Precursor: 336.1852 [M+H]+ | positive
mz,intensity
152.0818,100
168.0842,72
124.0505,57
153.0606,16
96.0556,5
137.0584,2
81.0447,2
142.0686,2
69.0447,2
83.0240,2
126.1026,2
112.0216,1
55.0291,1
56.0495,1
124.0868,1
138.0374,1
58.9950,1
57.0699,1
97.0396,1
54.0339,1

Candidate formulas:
C16H25N5OS (-0.2 ppm), C10H24F3N5O4 (-0.3 ppm), C14H27FN3O3P (+1.5 ppm), C11H25F4N5S (+3.7 ppm), C11H20F3N9 (-4.3 ppm); 13 CHNOPSFCl formulas within 5 ppm
Which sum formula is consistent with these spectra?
C16H25N5OS
Major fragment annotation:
168.0842 C9H14NS+; 153.0606 C8H11NS+; 152.0818 C7H10N3O+; 124.0505 C5H6N3O+; 96.0556 C4H6N3+
Loss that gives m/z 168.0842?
C7H12N4O
Functional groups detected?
urea; pyrazole; thiazole
Report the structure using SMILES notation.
CCc1cc(NC(=O)NC(C)c2nc(C(C)(C)C)cs2)n(C)n1
Which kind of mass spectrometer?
Orbitrap ID-X
Which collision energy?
NCE 60%
